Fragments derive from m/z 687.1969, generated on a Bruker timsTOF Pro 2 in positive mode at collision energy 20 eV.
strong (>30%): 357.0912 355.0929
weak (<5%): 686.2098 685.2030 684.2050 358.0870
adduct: [2M+Na]+
neutral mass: 332.1040
formula: C16H17ClN4O2
precursor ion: C32H34Cl2N8NaO4+
fragments: 355.0929 C16H17ClN4NaO2+
